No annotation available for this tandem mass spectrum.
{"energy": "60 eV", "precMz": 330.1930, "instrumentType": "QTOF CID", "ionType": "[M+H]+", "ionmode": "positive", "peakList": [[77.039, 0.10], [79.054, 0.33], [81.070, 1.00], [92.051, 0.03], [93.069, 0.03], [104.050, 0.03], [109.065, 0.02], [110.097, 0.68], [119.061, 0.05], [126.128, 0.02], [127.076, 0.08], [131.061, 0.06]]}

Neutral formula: C17H23N5O2. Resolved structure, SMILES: CCOC(=O)C1(NCc2nnnn2-c2ccccc2)CCCCC1.
